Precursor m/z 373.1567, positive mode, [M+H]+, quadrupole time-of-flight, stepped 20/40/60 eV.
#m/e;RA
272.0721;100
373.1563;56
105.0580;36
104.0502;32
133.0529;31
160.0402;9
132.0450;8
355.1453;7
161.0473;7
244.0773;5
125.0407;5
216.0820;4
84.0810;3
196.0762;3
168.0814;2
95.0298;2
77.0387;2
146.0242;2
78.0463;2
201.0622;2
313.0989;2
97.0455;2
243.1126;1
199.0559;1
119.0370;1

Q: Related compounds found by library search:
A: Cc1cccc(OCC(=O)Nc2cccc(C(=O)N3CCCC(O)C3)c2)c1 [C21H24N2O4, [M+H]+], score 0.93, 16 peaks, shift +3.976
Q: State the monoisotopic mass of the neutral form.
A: 372.1485
Q: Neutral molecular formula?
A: C20H21FN2O4
Q: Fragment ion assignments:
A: 355.1453 C20H20FN2O3+; 272.0721 C15H11FNO3+; 244.0773 C14H11FNO2+; 216.0820 C13H11FNO+; 161.0473 C9H7NO2+; 125.0407 C7H6FO+; 84.0810 C5H10N+
Q: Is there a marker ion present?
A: 84.0810 = tetrahydropyridinium (piperidine type)
Q: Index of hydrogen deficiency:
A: 11
Q: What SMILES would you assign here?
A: O=C(COc1ccccc1F)Nc1cccc(C(=O)N2CCC(O)CC2)c1
